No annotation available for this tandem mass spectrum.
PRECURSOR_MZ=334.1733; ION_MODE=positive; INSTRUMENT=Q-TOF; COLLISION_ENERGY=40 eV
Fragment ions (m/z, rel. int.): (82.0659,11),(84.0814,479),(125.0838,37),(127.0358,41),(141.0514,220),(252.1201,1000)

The [M+H]+ assignment implies a neutral mass of 334.1733 - 1.0073 = 333.1660 Da.
Elemental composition C18H21F2N3O (+2.3 ppm, RDBE 9), picked from 32 formulas within 10 ppm.
Product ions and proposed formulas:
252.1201 C14H16F2NO+, loss of C4H6N2
141.0514 C8H7F2+, loss of C10H15N3O
127.0358 C7H5F2+, loss of C11H17N3O
125.0838 C7H11NO+, loss of C11H11F2N2
84.0814 C5H10N+, loss of C13H12F2N2O
Structural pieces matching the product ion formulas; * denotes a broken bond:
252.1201 *CC1CCCN1C(=O)CCc1cccc(F)c1F
141.0514 *CCc1cccc(F)c1F
127.0358 *Cc1cccc(F)c1F
84.0814 *CC1CCCN1*
Match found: C18H21F2N3O / c1ccc(F)c(F)c1CCC(=O)N1CCCC1Cn1ccnc1C
